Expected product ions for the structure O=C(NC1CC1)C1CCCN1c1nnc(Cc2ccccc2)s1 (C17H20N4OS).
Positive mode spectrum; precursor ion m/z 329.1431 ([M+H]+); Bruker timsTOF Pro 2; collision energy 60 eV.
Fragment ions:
91.0547  100, 117.0583  10, 135.0147  3, 175.0337  8, 244.0911  3.
